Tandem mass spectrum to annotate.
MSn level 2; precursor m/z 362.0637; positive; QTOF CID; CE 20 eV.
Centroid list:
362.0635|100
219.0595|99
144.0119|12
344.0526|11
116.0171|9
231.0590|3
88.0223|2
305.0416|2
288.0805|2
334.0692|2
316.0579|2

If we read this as [M+H]+, the neutral should be 362.0637 - 1.0073 = 361.0564 Da.
Against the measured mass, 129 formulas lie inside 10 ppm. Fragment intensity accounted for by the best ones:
C13H16FN3O4S2 -0.6 ppm, 100%
C10H14F3N3O6S +2.4 ppm, 100%
C16H15N3O3S2 +2.6 ppm, 100%
Result: C16H15N3O3S2 (+2.6 ppm, RDBE 11). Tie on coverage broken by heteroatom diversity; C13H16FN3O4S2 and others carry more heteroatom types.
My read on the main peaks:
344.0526 C16H14N3O2S2+, loss of water (H2O)
219.0595 C11H11N2OS+, loss of C5H5NO2S
144.0119 C5H6NO2S+, loss of C11H10N2OS
116.0171 C4H6NOS+, loss of C12H10N2O2S
Proposed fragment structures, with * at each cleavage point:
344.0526 *CCc1cc(-c2csc(NC(=O)CN3CSCC3=O)n2)ccc1*
219.0595 *Nc1nc(-c2ccc3c(c2)CCO3)cs1
144.0119 *C(=O)CN1CSCC1=O
116.0171 *CN1CSCC1=O
Identified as C1(=O)CSCN1CC(=O)Nc1nc(-c2ccc3c(c2)CCO3)cs1 (molecular formula C16H15N3O3S2).
